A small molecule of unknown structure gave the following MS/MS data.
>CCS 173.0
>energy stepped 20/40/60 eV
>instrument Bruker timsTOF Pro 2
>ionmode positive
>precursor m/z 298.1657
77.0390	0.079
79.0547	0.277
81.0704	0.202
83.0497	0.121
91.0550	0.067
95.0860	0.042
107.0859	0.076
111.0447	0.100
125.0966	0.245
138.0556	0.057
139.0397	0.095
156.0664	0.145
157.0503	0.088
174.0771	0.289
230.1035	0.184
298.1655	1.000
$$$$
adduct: [M+H]+
neutral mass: 297.1576
precursor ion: C15H24NO5+
fragments: 230.1035 C10H16NO5+, 174.0771 C7H12NO4+, 125.0966 C8H13O+, 81.0704 C6H9+, 79.0547 C6H7+
neutral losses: C5H8 (isoprene (C5H8)) to 230.1035
formula: C15H23NO5
rdbe: 5
groups: amide; alcohol
smiles: OC1C=C(C(=O)NC2CCOC3(CCC3)C2)CC(O)C1O
